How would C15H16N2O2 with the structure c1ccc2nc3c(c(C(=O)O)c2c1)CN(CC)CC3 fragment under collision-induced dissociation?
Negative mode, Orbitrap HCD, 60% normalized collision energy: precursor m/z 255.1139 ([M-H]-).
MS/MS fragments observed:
data = [(156.081,100,"C11H10N-"),(181.077,63,"C12H9N2-"),(183.092,43,"C12H11N2-")]
